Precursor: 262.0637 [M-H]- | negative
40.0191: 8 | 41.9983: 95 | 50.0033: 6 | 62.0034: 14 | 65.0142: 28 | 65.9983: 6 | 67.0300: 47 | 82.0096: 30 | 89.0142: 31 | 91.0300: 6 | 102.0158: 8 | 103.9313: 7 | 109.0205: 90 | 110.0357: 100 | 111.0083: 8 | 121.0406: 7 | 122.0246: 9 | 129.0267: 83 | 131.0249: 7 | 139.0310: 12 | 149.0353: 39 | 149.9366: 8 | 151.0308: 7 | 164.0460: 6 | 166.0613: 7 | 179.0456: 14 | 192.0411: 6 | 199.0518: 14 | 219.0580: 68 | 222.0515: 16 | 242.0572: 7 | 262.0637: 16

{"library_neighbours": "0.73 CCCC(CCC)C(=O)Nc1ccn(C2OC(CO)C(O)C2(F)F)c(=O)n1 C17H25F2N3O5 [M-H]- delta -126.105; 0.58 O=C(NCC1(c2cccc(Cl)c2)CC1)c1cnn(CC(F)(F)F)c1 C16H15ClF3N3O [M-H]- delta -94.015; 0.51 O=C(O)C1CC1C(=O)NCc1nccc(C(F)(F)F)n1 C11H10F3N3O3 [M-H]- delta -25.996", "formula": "C9H11F2N3O4", "fragments": "219.0580 C8H9F2N2O3-, 129.0267 C5H3F2N2-, 110.0357 C4H4N3O-, 67.0300 C3H3N2-, 41.9983 CNO-", "diagnostic_ions": "41.9983 = cyanate", "rdbe": "5", "class": "Pyrimidine 2-deoxyribonucleosides", "smiles": "Nc1ccn(C2OC(CO)C(O)C2(F)F)c(=O)n1", "name": "gemcitabine", "main_family": "Trichocomaceae", "instrument": "Orbitrap ID-X, MSn scans merged into one pseudo-MS2", "collision_energy": "NCE 15/20/40/60 merged"}
